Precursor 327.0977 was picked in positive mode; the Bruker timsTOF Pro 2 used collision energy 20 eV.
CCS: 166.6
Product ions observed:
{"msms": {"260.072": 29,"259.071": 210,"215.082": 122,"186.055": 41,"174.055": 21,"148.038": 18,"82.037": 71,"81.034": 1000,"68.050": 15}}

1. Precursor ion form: [M+H]+
2. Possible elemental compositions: C17H14N2O5 (+0.5 ppm), C11H16F2N2O7 (-6.5 ppm), C12H20FO7P (-8.1 ppm), C13H20ClFO6 (-8.7 ppm), C12H17ClF6O (+9.8 ppm); 80 CHNOPSFCl formulas within 10 ppm
3. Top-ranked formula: C17H14N2O5
4. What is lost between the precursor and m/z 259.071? C4H4O
5. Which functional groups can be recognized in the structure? carboxylic acid, lactam, benzene ring, furan
6. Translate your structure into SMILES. O=C1c2ccccc2N2C(=O)CCC2(C(=O)O)N1Cc1ccco1
7. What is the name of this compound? 4-[(furan-2-yl)methyl]-1,5-dioxo-1H,2H,3H,3aH,4H,5H-pyrrolo[1,2-a]quinazoline-3a-carboxylic acid
